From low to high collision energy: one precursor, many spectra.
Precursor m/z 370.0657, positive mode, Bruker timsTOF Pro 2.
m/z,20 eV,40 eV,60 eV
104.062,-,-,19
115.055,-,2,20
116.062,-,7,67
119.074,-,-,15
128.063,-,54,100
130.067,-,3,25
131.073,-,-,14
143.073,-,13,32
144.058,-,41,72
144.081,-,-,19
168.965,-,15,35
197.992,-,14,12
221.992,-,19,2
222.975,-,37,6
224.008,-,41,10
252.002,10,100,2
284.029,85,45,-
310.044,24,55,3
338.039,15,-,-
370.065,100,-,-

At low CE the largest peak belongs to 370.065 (C16H21BrNO4+); by high CE, 128.063 (C10H8+) is largest.
Ion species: [M+H]+. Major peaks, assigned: 338.039 C15H17BrNO3+; 310.044 C14H17BrNO2+; 284.029 C12H15BrNO2+; 252.002 C11H11BrNO+; 224.008 C10H11BrN+; 222.975 C10H8BrO+; 221.992 C10H9BrN+; 197.992 C8H9BrN+. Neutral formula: C16H20BrNO4. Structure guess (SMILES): COC(=O)C1CN(C(=O)C(C)OC)CC1c1ccc(Br)cc1.
